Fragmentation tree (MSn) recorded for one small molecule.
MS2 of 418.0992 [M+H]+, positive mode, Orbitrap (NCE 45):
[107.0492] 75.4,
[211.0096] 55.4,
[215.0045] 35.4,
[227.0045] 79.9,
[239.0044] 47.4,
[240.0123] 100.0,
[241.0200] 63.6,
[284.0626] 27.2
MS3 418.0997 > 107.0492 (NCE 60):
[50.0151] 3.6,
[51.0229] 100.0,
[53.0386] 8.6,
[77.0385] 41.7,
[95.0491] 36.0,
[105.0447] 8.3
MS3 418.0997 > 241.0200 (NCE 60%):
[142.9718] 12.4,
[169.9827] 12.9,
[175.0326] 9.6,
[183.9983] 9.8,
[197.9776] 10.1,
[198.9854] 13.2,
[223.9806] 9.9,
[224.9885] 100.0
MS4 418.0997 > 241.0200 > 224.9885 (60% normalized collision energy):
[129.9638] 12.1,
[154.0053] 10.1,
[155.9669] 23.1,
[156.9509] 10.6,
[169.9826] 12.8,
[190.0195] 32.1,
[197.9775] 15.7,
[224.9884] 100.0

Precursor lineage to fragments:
C20H21ClN3O3S+ -(C13H14ClN3O2S)-> C7H7O+
C20H21ClN3O3S+ -(C10H11NO2)-> C10H10ClN2OS+ -(CH4)-> C9H6ClN2OS+
1. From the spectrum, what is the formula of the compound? C20H20ClN3O3S
2. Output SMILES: COc1ccc(Cl)c2sc(N3CCN(C(=O)COc4ccccc4)CC3)nc12
